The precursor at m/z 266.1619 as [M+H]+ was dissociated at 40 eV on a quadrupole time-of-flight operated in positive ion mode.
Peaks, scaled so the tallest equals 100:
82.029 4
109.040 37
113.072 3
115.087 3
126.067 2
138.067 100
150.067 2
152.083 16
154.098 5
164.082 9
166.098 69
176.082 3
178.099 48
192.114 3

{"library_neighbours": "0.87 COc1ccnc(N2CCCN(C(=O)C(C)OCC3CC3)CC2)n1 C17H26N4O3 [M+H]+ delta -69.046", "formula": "C12H19N5O2", "name": "2-[4-(4-methoxypyrimidin-2-yl)-1,4-diazepan-1-yl]acetamide", "smiles": "COc1ccnc(N2CCCN(CC(N)=O)CC2)n1"}
